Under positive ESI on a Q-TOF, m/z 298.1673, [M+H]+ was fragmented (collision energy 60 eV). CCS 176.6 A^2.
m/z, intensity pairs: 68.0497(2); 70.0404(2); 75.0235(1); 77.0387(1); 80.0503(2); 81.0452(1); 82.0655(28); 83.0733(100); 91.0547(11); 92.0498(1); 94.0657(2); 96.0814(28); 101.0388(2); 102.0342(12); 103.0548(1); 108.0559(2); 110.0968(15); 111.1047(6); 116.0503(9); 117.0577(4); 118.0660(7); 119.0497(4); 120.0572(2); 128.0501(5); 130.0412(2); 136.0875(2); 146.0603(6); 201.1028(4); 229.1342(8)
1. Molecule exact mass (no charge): 297.1590
2. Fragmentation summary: 110.0968 C7H12N+, 102.0342 C7H4N+, 96.0814 C6H10N+, 83.0733 C5H9N+, 82.0655 C5H8N+
3. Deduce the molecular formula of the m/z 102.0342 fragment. C7H4N+
4. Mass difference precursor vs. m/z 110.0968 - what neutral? C9H8N4O
5. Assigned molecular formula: C16H19N5O
6. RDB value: 10
7. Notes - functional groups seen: tertiary amine, nitrile, benzene ring, piperidine
8. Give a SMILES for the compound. n1nc[nH]c1C1CCCCN1CCOc1ccc(C#N)cc1
